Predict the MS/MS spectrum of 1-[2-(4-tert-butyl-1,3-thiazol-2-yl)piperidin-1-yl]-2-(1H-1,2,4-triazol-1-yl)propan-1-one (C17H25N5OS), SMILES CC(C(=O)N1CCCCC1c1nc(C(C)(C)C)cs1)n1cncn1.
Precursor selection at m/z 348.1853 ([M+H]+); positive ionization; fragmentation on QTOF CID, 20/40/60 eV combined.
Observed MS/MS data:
strong (>30%): 348.1861 [C17H26N5OS+]
medium (5-30%): 70.0652 [C4H8N+] 84.0808 [C5H10N+] 142.0690 [C7H12NS+] 166.0689 [C9H12NS+] 193.0993 208.1157 [C12H18NS+] 235.1272 [C13H19N2S+]
CCS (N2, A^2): 177.0
